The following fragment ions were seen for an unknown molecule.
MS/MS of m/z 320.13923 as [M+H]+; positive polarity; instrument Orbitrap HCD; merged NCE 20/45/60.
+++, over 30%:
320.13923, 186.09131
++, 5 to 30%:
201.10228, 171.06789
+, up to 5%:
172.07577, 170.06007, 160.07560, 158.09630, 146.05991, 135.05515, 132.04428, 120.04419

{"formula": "C19H17N3O2", "smiles": "c1ccc2oc(C3CCCN(c4nc5ccccc5o4)C3)nc2c1", "name": "2-[1-(1,3-Benzoxazol-2-yl)piperidin-3-yl]-1,3-benzoxazole"}
